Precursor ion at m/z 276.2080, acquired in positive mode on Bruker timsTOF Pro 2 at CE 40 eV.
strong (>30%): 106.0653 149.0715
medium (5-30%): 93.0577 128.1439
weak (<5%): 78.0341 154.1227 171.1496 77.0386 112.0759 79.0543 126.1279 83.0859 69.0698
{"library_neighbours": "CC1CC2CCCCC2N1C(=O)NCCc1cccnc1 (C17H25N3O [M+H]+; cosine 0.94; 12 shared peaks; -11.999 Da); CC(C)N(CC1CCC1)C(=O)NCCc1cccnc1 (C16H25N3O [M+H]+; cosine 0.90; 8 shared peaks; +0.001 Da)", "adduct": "[M+H]+", "formula": "C16H25N3O", "fragments": "149.0715 C8H9N2O+, 128.1439 C8H18N+, 106.0653 C7H8N+, 93.0577 C6H7N+, 78.0341 C5H4N+", "smiles": "C(Cc1cccnc1)NC(=O)N1CCC(C)CC(C)C1", "name": "3,5-dimethyl-N-[2-(pyridin-3-yl)ethyl]azepane-1-carboxamide"}
